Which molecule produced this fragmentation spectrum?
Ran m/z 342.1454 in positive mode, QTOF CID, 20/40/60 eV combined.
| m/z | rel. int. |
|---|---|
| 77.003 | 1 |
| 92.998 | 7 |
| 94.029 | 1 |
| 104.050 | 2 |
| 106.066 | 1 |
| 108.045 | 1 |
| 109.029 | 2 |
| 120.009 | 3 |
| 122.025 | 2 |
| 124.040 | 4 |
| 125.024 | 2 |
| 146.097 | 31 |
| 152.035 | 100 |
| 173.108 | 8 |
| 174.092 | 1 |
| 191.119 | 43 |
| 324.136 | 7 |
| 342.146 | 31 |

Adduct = [M+H]+
Formula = C18H19N3O4
Smiles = C1CCC(NC(=O)c2c[nH]c(=O)cc2OC)C(=O)N1c1ccccc1
Name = 4-methoxy-6-oxo-N-(2-oxo-1-phenylpiperidin-3-yl)-1,6-dihydropyridine-3-carboxamide
